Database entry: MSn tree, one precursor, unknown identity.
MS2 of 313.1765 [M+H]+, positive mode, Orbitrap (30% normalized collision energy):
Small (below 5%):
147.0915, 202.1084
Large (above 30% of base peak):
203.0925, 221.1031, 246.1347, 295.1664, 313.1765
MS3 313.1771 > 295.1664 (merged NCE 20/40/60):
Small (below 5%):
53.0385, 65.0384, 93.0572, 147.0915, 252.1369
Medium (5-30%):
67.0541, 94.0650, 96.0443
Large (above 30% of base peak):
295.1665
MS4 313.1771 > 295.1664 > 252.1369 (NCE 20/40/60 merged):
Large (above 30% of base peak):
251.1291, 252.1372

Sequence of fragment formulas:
C16H21N6O+ -(H2O)-> C16H19N6+ -(CH3N2)-> C15H16N4+
Q: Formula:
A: C16H20N6O
Q: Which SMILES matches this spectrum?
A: Cc1c(-c2cc(C(=O)NCCn3cccc3)[nH]n2)c(C)nn1C
